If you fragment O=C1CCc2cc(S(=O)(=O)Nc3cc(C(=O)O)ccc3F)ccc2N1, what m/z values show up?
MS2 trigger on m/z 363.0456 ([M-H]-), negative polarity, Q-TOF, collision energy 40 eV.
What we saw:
mz = [109.034, 110.042, 144.046, 145.053, 146.061, 154.031, 161.048, 162.056, 193.077, 207.054, 208.007, 210.023, 235.087, 253.077, 255.093, 319.056, 363.046]
intensity = [189, 445, 238, 294, 184, 137, 127, 45, 47, 24, 999, 259, 203, 47, 125, 333, 306]
